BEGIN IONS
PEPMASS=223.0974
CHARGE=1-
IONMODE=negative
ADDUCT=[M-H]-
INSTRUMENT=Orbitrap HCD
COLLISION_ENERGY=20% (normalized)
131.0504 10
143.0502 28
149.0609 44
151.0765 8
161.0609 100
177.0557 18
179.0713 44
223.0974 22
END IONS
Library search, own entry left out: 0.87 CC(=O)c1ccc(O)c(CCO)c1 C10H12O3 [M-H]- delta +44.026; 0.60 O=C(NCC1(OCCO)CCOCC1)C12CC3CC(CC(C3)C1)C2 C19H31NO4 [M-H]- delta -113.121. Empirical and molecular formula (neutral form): C12H16O4. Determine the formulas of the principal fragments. 179.0713 C10H11O3-; 177.0557 C10H9O3-; 161.0609 C10H9O2-; 149.0609 C9H9O2-; 143.0502 C10H7O-. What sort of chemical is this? Phenylpropanoids and polyketides / Cinnamyl alcohols. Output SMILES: CC(O)C(O)C=Cc1cccc(O)c1CO. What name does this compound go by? Sordariol. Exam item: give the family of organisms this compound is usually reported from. Sordariaceae.
